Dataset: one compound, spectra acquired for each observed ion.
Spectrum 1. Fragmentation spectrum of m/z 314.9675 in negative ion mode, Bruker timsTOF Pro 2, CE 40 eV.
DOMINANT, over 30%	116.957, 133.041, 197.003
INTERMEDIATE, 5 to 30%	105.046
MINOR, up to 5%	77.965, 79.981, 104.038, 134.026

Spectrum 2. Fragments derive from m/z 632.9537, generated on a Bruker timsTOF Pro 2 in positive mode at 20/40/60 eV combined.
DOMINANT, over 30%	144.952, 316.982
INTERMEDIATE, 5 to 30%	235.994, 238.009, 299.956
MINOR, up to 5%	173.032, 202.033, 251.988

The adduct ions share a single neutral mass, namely 315.9748 from 314.9675 as [M-H]-, 315.9732 from 632.9537 as [2M+H]+.
- What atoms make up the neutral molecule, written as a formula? C11H9ClN2O3S2
- Can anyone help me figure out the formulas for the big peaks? from the [M-H]- precursor, 197.003 C7H5N2O3S-, 116.957 C4H2ClS-
- Tentative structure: NS(=O)(=O)c1ccc(NC(=O)c2sccc2Cl)cc1
